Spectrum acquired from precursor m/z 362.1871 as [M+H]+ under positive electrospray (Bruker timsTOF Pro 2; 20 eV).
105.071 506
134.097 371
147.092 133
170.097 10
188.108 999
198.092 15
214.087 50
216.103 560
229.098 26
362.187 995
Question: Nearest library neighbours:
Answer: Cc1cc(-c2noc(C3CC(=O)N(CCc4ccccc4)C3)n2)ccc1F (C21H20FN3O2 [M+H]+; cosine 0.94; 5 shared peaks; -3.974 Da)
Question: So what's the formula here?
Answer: C22H23N3O2
Question: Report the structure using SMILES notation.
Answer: CCc1ccc(-c2noc(C3CC(=O)N(CCc4ccccc4)C3)n2)cc1
